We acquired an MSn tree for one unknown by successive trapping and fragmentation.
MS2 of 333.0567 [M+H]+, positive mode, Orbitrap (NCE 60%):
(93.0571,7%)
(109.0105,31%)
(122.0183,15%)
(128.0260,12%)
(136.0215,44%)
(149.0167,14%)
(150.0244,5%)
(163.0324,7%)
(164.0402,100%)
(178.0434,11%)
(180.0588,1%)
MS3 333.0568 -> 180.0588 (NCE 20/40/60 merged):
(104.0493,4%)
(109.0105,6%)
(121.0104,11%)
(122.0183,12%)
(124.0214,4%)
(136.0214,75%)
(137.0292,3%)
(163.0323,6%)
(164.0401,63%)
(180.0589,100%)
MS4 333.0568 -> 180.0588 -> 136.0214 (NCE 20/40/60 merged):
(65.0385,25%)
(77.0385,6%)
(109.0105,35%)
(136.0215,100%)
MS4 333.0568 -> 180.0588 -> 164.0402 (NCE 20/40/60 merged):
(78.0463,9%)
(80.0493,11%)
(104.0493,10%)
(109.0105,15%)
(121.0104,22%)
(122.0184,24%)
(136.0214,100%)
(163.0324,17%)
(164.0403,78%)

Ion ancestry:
C15H14ClN4OS+ -(C7H4ClNO)-> C8H10N3S+ -(CH4N2)-> C7H6NS+
C15H14ClN4OS+ -(C7H4ClNO)-> C8H10N3S+ -(H2N)-> C8H8N2S+
{"formula": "C15H13ClN4OS", "smiles": "c12ccccc1sc(=NNC(=O)Nc1ccc(Cl)cc1)n2C"}
